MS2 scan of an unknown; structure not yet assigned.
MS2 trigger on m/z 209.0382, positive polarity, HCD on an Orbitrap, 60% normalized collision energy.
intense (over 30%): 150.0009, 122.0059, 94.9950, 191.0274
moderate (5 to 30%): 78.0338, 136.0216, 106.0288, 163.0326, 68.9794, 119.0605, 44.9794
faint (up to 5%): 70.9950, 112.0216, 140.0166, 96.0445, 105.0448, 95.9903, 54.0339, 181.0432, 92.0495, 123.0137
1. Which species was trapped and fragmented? [M+H]+
2. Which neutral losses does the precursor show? H2O (water) to 191.0274; CH2O2 (formic acid (or H2O + CO)) to 163.0326
3. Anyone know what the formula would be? C9H8N2O2S
4. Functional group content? carboxylic acid; thiazole
5. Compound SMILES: Cc1nc(-c2c[nH]cc2C(=O)O)cs1
6. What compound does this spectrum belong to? 4-(2-methyl-1,3-thiazol-4-yl)-1H-pyrrole-3-carboxylic acid
